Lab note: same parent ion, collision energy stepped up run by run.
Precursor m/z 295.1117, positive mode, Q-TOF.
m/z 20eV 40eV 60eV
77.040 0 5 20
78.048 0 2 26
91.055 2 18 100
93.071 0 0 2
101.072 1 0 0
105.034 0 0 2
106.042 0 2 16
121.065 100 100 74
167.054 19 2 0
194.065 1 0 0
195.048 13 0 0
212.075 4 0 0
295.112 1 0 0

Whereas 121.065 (C8H9O+) is the most intense fragment under gentle conditions, 91.055 (C7H7+) prevails under harsh ones.
Adduct	[M+H]+
Fragments	195.048 C10H11O2S+, 167.054 C9H11OS+, 121.065 C8H9O+, 106.042 C7H6O+, 91.055 C7H7+, 78.048 C6H6+, 77.040 C6H5+
Formula	C14H18N2O3S
Smiles	C=CCNC(=O)NC(=O)CSCc1cccc(OC)c1
